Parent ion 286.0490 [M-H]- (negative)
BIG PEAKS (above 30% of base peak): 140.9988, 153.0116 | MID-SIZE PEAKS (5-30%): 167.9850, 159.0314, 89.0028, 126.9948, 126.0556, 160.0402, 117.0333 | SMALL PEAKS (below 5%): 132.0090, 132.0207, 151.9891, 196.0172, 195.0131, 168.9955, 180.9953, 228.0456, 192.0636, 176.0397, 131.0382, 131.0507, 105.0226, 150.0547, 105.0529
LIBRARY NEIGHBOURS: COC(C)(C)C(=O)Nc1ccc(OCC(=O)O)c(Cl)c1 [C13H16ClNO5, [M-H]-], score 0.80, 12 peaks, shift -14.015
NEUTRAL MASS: 287.0561
CANDIDATE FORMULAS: C12H14ClNO5 (+0.8 ppm), C14H13N3S2 (+4.1 ppm), C12H15FNO2PS (+6.1 ppm), C10H11ClFN5O2 (-7.9 ppm); 43 CHNOPSFCl formulas within 10 ppm
FORMULA: C12H14ClNO5
FRAGMENTS: 196.0172 C9H7ClNO2-, 160.0402 C9H6NO2-, 153.0116 C8H6ClO-, 132.0090 C7H2NO2-, 89.0028 C6HO-
RDBE: 6
SMILES: COC(C)C(=O)Nc1ccc(OCC(=O)O)c(Cl)c1
NAME: 2-[2-chloro-4-(2-methoxypropanamido)phenoxy]acetic acid
INSTRUMENT: Bruker timsTOF Pro 2
COLLISION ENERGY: 60 eV
CCS: 175.4
